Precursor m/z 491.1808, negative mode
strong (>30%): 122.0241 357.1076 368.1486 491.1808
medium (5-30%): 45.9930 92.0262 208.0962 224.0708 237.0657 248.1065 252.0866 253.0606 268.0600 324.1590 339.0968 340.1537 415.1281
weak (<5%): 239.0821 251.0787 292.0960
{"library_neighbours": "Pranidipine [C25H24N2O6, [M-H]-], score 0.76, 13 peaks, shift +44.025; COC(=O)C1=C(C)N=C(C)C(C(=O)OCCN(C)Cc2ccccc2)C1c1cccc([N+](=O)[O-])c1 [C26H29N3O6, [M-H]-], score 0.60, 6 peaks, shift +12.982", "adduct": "[M-H]-", "candidate_formulas": "C21H29N6O6P (-1.1 ppm), C24H33F4O2PS (+1.2 ppm), C27H28N2O7 (-3.2 ppm), C20H34ClN4O6P (-4.8 ppm); 160 CHNOPSFCl formulas within 5 ppm", "formula": "C27H28N2O7", "fragments": "368.1486 C21H22NO5-; 357.1076 C18H17N2O6-; 122.0241 C6H4NO2-", "class": "Pyridines and derivatives / Hydropyridines", "smiles": "COCCOC(=O)C1=C(C)NC(C)=C(C(=O)OCC=Cc2ccccc2)C1c1cccc([N+](=O)[O-])c1", "name": "cilnidipine", "instrument": "Orbitrap ID-X", "collision_energy": "20% (normalized)"}
